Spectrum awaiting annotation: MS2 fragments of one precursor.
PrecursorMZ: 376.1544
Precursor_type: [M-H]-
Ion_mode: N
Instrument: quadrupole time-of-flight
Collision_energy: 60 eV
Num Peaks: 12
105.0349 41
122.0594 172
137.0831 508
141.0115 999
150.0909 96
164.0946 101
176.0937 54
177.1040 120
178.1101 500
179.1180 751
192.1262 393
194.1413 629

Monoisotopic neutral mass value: 377.1619. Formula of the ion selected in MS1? C18H23ClN5O2-. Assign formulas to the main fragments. 194.1413 C9H16N5-, 192.1262 C9H14N5-, 178.1101 C8H12N5-, 164.0946 C7H10N5-, 150.0909 C9H12NO-, 141.0115 C7H6ClO-, 137.0831 C6H9N4-, 122.0594 C7H8NO-. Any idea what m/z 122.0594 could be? C7H8NO-. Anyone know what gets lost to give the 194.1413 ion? C9H7ClO2. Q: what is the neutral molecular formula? C18H24ClN5O2. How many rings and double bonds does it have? 9. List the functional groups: amide, aniline nitrogen, benzene ring, piperidine, aryl chloride. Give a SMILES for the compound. Cc1cc(Cl)ccc1OCC(=O)N1CCC(c2nc(N(C)C)n[nH]2)CC1.
